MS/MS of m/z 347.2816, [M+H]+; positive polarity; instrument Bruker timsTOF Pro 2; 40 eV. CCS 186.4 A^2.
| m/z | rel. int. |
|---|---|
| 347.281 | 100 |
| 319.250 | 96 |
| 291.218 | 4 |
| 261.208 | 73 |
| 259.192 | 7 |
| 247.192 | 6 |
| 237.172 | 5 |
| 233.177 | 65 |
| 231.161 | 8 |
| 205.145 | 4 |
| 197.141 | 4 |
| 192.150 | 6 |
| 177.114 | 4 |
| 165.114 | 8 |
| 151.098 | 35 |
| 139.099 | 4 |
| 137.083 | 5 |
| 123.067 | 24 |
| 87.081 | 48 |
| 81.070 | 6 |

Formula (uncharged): C20H34N4O
Identified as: 6-[5-cyclobutyl-4-(2-methoxybutyl)-4H-1,2,4-triazol-3-yl]-9-methyl-6-azaspiro[3.5]nonane
Inferred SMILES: CCC(Cn1c(C2CCC2)nnc1N1CCC(C)C2(CCC2)C1)OC
